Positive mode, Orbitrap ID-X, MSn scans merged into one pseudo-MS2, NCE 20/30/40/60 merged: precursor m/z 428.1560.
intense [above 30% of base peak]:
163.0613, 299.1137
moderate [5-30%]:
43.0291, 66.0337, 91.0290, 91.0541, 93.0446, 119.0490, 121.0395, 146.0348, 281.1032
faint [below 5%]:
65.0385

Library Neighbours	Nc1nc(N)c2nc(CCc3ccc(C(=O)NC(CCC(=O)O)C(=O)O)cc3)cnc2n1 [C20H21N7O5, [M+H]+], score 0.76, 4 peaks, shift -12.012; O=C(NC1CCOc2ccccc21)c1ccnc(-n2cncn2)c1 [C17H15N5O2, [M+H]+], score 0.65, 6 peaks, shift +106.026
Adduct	[M+H]+
Formula	C20H21N5O6
Fragments	281.1032 C15H13N4O2+, 163.0613 C7H7N4O+, 146.0348 C7H4N3O+
Groups	carboxylic acid; amide; benzene ring; pyrimidine
Smiles	Nc1nc(=O)c2c(CCc3ccc(C(=O)NC(CCC(=O)O)C(=O)O)cc3)c[nH]c2[nH]1
